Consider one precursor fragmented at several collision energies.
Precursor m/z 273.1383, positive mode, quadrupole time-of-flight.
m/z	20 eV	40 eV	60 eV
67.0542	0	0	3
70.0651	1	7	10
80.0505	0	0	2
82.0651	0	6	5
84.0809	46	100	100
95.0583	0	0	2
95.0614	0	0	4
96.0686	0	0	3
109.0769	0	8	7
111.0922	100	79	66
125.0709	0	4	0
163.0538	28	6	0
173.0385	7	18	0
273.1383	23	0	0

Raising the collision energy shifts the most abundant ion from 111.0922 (C6H11N2+) to 84.0809 (C5H10N+).
Question: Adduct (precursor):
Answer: [M+H]+
Question: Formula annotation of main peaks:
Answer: 173.0385 C6H9N2O2S+; 163.0538 C5H11N2O2S+; 111.0922 C6H11N2+; 84.0809 C5H10N+
Question: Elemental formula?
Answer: C11H20N4O2S
Question: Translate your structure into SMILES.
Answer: Cc1nn(C)c(C)c1S(=O)(=O)NC1CCCNC1
